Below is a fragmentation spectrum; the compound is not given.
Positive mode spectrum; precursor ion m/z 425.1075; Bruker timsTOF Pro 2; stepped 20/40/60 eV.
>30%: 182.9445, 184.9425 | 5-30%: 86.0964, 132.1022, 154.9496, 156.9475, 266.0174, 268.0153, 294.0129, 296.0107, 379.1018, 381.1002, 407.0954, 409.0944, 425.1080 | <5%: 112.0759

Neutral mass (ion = [M+H]+): 425.1075 - 1.0073 = 424.1002 Da.
The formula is C19H25BrN2O4 (+1.1 ppm, RDBE 8).
Observed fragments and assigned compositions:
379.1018 C18H24BrN2O2+, loss of formic acid (or H2O + CO) (CH2O2)
266.0174 C12H13BrNO+, loss of C7H13NO3
182.9445 C7H4BrO+, loss of C12H22N2O3
154.9496 C6H4Br+, loss of C13H22N2O4
86.0964 C5H12N+, loss of C14H14BrNO4
Matched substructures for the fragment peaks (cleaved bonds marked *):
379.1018 *C(C)(CCC)NC(=O)C1CCN(C(=O)c2ccc(Br)cc2)CC1
266.0174 *C1CCN(C(=O)c2ccc(Br)cc2)CC1
182.9445 *C(=O)c1ccc(Br)cc1
154.9496 *c1ccc(Br)cc1
The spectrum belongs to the C19H25BrN2O4 compound O=C(c1ccc(Br)cc1)N1CCC(C(=O)NC(C)(CCC)C(=O)O)CC1.
